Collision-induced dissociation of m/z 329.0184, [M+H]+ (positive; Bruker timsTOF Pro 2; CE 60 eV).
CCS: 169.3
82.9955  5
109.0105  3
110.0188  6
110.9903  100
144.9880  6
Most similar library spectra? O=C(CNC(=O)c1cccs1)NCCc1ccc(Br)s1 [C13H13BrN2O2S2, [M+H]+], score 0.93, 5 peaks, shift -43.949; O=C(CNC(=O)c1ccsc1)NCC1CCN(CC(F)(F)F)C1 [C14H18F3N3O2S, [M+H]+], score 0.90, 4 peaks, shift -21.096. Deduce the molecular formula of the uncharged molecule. C13H13ClN2O2S2. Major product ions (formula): 144.9880 C6H6ClS+, 110.9903 C5H3OS+, 110.0188 C6H6S+. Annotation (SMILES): c1ccc(C(=O)NCC(=O)NCCc2ccc(Cl)s2)s1.
